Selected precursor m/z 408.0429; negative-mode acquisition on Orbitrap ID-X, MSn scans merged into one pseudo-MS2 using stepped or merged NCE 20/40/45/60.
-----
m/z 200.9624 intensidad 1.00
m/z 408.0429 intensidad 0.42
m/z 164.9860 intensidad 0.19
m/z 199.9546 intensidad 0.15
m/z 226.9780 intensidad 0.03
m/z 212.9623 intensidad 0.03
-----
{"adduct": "[M-H]-", "neutral_mass": "409.0515", "formula": "C19H18Cl3N3O", "fragments": "200.9624 C7H3Cl2N2O-; 164.9860 C7H2ClN2O-", "smiles": "O=c1[nH]c2cc(Cl)c(Cl)cc2n1C1CCN(Cc2ccc(Cl)cc2)CC1"}
